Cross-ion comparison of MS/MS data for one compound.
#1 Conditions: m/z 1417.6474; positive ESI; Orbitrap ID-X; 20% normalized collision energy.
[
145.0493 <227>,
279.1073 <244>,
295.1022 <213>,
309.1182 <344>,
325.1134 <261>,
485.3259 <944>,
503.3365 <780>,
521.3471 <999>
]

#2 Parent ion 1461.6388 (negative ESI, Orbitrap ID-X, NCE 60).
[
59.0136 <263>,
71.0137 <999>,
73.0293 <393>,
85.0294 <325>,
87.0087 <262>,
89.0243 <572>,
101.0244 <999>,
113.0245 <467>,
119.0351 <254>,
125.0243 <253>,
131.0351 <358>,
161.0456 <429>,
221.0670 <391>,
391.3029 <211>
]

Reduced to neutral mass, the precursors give 1416.6401 from 1417.6474 as [M+H]+; 1416.6406 from 1461.6388 as [M+HCOO]-.
1. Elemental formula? C64H104O34
2. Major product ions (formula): from the [M+H]+ precursor, 325.1134 C12H21O10+; 309.1182 C12H21O9+; 295.1022 C11H19O9+; 279.1073 C11H19O8+; 145.0493 C6H9O4+
3. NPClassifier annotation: Terpenoids / Triterpenoids / Oleanane triterpenoids
4. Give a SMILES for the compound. C1(O)C(OC2C(O)CC3(C)C(CCC4(C)C3CC=C3C5CC(C)(C)CCC5(C(=O)OC5OCC(O)C(O)C5OC5OC(C)C(OC6OCC(O)C(O)C6O)C(O)C5O)C(O)CC34C)C2(CO)CO)OC(COC2OC(COC3OC(CO)C(O)C(O)C3O)C(O)C(O)C2O)C(O)C1O
5. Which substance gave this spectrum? Deapi-platycoside E
6. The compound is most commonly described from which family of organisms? Campanulaceae
